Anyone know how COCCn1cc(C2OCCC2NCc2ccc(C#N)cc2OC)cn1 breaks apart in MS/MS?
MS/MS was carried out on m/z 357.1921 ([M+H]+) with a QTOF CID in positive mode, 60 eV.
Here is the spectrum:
ABUNDANT [>30%]:
116.0498, 89.0386
LESS ABUNDANT [5-30%]:
146.0603
LOW ABUNDANCE [<5%]:
118.0654, 91.0548
Collision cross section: 188.7
